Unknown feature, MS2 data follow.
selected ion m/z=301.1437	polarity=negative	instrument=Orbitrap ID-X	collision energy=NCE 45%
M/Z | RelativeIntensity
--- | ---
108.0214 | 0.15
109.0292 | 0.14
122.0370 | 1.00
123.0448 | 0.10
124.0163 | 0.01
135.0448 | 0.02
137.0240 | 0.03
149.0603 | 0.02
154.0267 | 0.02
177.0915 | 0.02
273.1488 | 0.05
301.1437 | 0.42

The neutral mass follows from [M-H]- as 301.1437 + 1.0073 = 302.1510 Da.
How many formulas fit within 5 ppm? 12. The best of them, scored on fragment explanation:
C13H23ClN4O2 +0.1 ppm, 93%
C12H23N4O3P +0.7 ppm, 96%
C11H19FN6O3 +2.3 ppm, 96%
C18H22O4 -2.8 ppm, 100%
Result: C18H22O4 explains the most MS/MS signal at -2.8 ppm, RDBE 8.
My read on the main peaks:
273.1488 C17H21O3-, loss of carbon monoxide (CO)
123.0448 C7H7O2-, loss of C11H14O2
122.0370 C7H6O2-, loss of C11H15O2
109.0292 C6H5O2-, loss of C12H16O2
108.0214 C6H4O2-, loss of C12H17O2
Biosynthetic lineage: Shikimates and Phenylpropanoids > Lignans
Here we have Masoprocol, C18H22O4, whose SMILES is c1c(CC(C)C(C)Cc2ccc(O)c(O)c2)ccc(O)c1O.
